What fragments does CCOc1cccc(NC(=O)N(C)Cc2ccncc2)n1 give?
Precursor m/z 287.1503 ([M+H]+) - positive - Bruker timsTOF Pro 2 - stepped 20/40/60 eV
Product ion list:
  65.0390 / 5
  80.0498 / 21
  91.0296 / 9
  92.0501 / 57
  94.0294 / 25
  119.0248 / 15
  121.0772 / 10
  123.0926 / 100
  137.0354 / 83
  165.0667 / 66
  287.1509 / 42
CCS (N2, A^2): 168.5
